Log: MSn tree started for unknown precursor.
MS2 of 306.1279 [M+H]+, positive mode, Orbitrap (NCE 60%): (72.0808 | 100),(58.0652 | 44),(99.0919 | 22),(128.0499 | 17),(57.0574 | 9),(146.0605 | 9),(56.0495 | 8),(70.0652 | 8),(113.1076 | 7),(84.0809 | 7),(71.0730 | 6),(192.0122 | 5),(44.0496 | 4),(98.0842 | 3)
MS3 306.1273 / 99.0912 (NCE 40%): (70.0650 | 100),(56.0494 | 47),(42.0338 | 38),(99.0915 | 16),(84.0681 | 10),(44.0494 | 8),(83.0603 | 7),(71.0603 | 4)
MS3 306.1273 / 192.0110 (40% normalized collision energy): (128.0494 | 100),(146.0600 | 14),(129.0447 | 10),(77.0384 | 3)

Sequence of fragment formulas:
C15H20N3O2S+, minus C10H9NO2S gives C5H11N2+
C15H20N3O2S+, minus C6H14N2 gives C9H6NO2S+
formula	C15H19N3O2S
smiles	c12ncccc1cccc2S(=O)(=O)N1CCN(CC)CC1
